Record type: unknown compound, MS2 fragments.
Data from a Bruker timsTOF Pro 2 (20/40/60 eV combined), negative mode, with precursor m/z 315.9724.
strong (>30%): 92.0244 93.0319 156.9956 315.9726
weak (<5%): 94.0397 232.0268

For [M-H]- the neutral molecule weighs 315.9724 + 1.0073 = 316.9797.
Mass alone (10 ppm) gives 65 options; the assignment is C11H9Cl2N3O2S, error +1.3 ppm, RDBE 8.
Identify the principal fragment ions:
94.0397 C4H4N3-, loss of C7H4Cl2O2S
92.0244 C4H2N3-, loss of C7H6Cl2O2S
Bond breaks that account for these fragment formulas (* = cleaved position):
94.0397 *Nc1ncccn1
92.0244 *Nc1ncccn1
Assigned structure O=S(=O)(Cc1c(Cl)cccc1Cl)Nc1ncccn1; molecular formula C11H9Cl2N3O2S.
